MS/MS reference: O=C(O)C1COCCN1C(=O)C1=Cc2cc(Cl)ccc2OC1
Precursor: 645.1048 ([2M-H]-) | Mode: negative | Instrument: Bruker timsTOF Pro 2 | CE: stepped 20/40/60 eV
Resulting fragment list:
322.0485(1.00) C15H13ClNO5-
278.0588(0.54) C14H13ClNO3-
209.0010(0.21)
165.0115(0.19) C9H6ClO-
248.0478(0.09) C13H11ClNO2-
126.9958(0.04) C6H4ClO-
108.0456(0.02) C6H6NO-
Collision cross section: 229.5
